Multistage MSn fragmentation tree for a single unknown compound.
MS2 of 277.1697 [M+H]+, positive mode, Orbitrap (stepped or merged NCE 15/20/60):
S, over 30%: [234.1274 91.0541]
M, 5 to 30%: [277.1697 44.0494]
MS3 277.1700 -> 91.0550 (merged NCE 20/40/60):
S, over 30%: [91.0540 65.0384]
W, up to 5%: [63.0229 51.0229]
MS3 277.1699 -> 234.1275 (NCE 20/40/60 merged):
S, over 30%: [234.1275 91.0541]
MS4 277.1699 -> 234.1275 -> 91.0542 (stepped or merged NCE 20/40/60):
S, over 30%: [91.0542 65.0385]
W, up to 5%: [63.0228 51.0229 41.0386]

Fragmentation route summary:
C19H21N2+ -(C12H14N2)-> C7H7+
C19H21N2+ -(C2H5N)-> C17H16N+ -(C10H9N)-> C7H7+
1. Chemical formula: C19H20N2
2. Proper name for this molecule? Mebhydrolin
3. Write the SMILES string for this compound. C1CN(C)Cc2c1n(Cc1ccccc1)c1ccccc21
